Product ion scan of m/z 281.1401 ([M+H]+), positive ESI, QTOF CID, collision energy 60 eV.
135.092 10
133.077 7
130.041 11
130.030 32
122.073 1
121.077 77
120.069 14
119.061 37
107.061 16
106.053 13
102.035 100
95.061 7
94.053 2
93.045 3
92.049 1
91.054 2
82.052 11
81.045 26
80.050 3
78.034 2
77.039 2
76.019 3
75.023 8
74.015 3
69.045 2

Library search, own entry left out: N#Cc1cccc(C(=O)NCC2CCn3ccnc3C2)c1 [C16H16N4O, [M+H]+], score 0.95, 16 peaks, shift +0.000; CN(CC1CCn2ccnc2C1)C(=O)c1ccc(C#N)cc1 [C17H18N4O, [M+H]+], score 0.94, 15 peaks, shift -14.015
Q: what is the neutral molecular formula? C16H16N4O
Top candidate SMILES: N#Cc1ccc(C(=O)NCC2CCn3ccnc3C2)cc1
